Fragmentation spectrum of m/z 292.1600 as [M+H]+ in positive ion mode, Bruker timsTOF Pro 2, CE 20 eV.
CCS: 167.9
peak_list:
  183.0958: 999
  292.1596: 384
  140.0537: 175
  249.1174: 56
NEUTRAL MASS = 291.1518
FORMULA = C14H21N5S
FRAGMENTS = 249.1174 C12H17N4S+; 183.0958 C9H15N2S+; 140.0537 C7H10NS+
SMILES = CC(C)c1nc(CN(C)Cc2nnc3n2CCC3)cs1
